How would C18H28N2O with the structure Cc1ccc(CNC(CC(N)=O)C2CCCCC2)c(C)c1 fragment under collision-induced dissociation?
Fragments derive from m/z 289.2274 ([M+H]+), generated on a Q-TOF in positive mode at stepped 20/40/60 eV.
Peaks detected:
> 30 %:
119.086 [C9H11+]
5–30 %:
91.054 [C7H7+] 230.191 [C16H24N+] 289.228 [C18H29N2O+]
≤ 5 %:
77.039 [C6H5+] 103.054 [C8H7+] 104.062 [C8H8+] 117.071 [C9H9+]
